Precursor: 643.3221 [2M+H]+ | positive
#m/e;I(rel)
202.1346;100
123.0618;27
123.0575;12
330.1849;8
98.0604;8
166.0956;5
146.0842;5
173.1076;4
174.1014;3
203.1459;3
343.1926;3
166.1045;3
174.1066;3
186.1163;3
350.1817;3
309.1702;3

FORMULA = C17H23NO5
PRECURSOR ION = C34H47N2O10+
FRAGMENTS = 98.0604 C5H8NO+
GROUPS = carboxylic acid; amide; alcohol; benzene ring; piperidine
NAME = 4-hydroxy-1-{2-[2-(propan-2-yloxy)phenyl]acetyl}piperidine-4-carboxylic acid
SMILES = CC(C)Oc1ccccc1CC(=O)N1CCC(O)(C(=O)O)CC1
INSTRUMENT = Bruker timsTOF Pro 2
COLLISION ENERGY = 60 eV
CCS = 247.7
